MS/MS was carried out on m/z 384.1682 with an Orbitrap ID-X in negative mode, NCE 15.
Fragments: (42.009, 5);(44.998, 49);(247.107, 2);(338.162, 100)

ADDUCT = [M+HCOO]-
FORMULA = C18H21N5O2
SMILES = CCOc1cc(CNc2nnnn2C)ccc1OCc1ccccc1
NAME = N-[4-(benzyloxy)-3-ethoxybenzyl]-1-methyl-1H-tetrazol-5-amine
